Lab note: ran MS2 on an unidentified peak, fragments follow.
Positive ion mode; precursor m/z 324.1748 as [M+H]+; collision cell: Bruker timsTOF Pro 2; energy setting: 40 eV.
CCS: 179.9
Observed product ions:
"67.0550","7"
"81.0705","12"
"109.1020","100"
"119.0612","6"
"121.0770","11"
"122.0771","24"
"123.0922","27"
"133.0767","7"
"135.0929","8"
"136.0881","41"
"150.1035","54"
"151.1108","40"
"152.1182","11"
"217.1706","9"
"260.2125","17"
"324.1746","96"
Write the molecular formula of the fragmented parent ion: C16H26N3O2S+
What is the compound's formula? C16H25N3O2S
Total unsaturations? 6
Contained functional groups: sulfonamide; pyrazole
Best-matching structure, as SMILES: C1Cc2c(cnn2C)CN(S(=O)(=O)CC23CCC(CC2)C3)C1
Molecule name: 5-({bicyclo[2.2.1]heptan-1-yl}methanesulfonyl)-1-methyl-1H,4H,5H,6H,7H,8H-pyrazolo[4,3-c]azepine
